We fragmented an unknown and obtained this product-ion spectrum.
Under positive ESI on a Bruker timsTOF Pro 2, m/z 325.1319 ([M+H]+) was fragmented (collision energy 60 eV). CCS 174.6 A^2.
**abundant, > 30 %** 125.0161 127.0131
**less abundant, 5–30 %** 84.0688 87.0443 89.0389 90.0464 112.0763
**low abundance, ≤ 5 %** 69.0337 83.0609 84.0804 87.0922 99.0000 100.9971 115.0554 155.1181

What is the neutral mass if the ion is [M+H]+? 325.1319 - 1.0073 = 324.1246 Da.
Of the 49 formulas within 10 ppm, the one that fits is C16H21ClN2O3 (+1.7 ppm, RDBE 7).
How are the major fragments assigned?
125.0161 C7H6Cl+, loss of C9H16N2O3; chlorobenzyl
112.0763 C6H10NO+, loss of C10H12ClNO2
89.0389 C7H5+, loss of C9H17ClN2O3
87.0443 C4H7O2+, loss of C12H15ClN2O
84.0688 C4H8N2+, loss of C12H14ClO3
Cleavage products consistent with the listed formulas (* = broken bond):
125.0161 *Cc1ccccc1Cl
89.0389 *Cc1ccccc1*
87.0443 *CCCC(=O)O
84.0688 *N1CCN(*)CC1
It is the C16H21ClN2O3 compound drawn as O=C(O)CCCN1CCN(C(=O)Cc2ccccc2Cl)CC1.
